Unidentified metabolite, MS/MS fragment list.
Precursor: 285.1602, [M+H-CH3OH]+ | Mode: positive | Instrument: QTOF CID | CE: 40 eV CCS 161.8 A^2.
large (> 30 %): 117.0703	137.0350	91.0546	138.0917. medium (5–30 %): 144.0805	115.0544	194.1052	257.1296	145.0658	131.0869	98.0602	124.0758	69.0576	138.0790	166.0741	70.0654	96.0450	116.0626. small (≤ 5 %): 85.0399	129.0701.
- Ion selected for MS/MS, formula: C17H21N2O2+
- Which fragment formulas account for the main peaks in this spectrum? 137.0350 C6H5N2O2+; 117.0703 C9H9+; 91.0546 C7H7+
- m/z 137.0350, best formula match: C6H5N2O2+
- Chemical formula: C18H24N2O3
- Sum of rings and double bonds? 8
- Which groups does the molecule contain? amide, methoxy, carbamate, benzene ring, pyrrolidine
- Annotated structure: COC(=O)N1CCC(NC(=O)C2(Cc3ccccc3)CCC2)C1
